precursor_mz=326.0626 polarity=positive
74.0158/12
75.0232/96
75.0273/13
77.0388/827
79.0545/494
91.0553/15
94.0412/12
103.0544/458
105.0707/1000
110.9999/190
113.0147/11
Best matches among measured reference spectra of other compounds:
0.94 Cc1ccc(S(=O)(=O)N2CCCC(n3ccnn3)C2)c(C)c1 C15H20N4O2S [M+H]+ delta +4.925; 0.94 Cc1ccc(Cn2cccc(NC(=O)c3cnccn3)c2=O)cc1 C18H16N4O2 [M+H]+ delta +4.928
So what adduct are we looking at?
[M+H]+
Which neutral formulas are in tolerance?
C14H8FN7S (+2.2 ppm), C10H16NO9P (-2.9 ppm), C15H16ClNO3S (+4.3 ppm), C7H11F4N3O7 (+6.2 ppm); 83 CHNOPSFCl formulas within 10 ppm
Formula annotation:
C15H16ClNO3S
Fingerprint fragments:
77.0388 = phenyl
Number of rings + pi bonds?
8
SMILES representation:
COc1ccc(Cl)cc1S(=O)(=O)NCCc1ccccc1
Instrument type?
Bruker timsTOF Pro 2
CE:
60 eV
Collision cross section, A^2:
167.6
